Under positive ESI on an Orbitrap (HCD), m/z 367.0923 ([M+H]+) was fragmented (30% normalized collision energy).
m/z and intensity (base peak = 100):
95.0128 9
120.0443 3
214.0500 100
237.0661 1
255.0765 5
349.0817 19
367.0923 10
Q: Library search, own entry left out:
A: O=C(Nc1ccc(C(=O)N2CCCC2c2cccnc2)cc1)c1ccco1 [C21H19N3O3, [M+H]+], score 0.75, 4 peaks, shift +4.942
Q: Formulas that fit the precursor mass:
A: C19H14N2O6 (-0.4 ppm), C11H24ClO9P (+1.0 ppm), C13H15FN8S2 (+1.4 ppm), C12H19F4O6P (-1.4 ppm); 76 CHNOPSFCl formulas within 5 ppm
Q: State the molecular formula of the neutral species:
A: C19H14N2O6
Q: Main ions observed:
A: 349.0817 C19H13N2O5+, 214.0500 C12H8NO3+, 95.0128 C5H3O2+
Q: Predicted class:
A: Anilides
Q: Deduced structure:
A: O=C(Nc1ccc(O)c(C(=O)O)c1)c1cccc(NC(=O)c2ccco2)c1
